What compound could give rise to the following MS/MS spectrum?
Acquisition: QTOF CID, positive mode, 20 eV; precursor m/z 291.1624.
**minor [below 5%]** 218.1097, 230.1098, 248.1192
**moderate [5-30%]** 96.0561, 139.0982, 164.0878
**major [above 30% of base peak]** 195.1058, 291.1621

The [M+H]+ assignment implies a neutral mass of 291.1624 - 1.0073 = 290.1551 Da.
Elemental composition C15H19FN4O (+2.9 ppm, RDBE 8), picked from 17 formulas within 10 ppm.
What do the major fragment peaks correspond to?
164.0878 C10H11FN+, loss of C5H9N3O
139.0982 C6H11N4+, loss of C9H9FO
96.0561 C4H6N3+, loss of C11H14FNO
Our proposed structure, Cc1cc(C2CN(Cc3cnn(C)n3)CCO2)ccc1F, matches the formula C15H19FN4O.
